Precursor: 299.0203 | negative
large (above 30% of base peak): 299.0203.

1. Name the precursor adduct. [M-H]-
2. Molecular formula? C13H8ClF3N2O
3. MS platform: Orbitrap ID-X
4. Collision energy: NCE 20
